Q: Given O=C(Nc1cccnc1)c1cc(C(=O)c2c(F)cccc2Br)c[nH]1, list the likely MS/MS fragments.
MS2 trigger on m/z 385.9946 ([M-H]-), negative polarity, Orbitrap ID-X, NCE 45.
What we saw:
strong (>30%): 78.9184 [Br-] 186.0355 245.9550 [C11H5BrNO-]
medium (5-30%): 41.9981 [CNO-]
weak (<5%): 166.0294 [C11H4NO-] 306.0667
